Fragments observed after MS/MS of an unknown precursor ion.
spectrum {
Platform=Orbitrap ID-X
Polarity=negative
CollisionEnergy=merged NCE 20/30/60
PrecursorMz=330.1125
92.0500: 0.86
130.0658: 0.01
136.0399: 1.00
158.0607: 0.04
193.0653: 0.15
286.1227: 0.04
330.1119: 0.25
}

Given [M-H]-, one obtains M = 330.1125 + 1.0073 = 331.1198 Da.
Mass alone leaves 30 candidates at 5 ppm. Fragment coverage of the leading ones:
C11H15F2N7O3 -2.0 ppm, 100%
C21H17NO3 -3.2 ppm, 100%
C12H19FN5O3P -3.6 ppm, 100%
C13H19ClFN5O2 -4.1 ppm, 100%
Candidate C21H17NO3 preferred (-3.2 ppm, RDBE 14); candidates such as C11H15F2N7O3 achieve the same coverage only with more heteroatom kinds.
Explained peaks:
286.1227 C20H16NO-, loss of carbon dioxide (CO2)
193.0653 C14H9O-, loss of C7H7NO2
158.0607 C10H8NO-, loss of C11H8O2
136.0399 C7H6NO2-, loss of C14H10O
92.0500 C6H6N-, loss of C15H10O3
Substructures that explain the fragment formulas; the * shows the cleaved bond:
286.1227 *c1ccccc1NC(=O)C=C(C)c1ccc2ccccc2c1
193.0653 *C(=O)C=C(C)c1ccc2ccccc2c1
158.0607 *C(C)=CC(=O)Nc1ccccc1*
136.0399 *Nc1ccccc1C(=O)O
What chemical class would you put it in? Benzoic acids and derivatives
The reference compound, c1cc2ccccc2cc1C(C)=CC(=O)Nc1ccccc1C(=O)O, has the formula C21H17NO3.
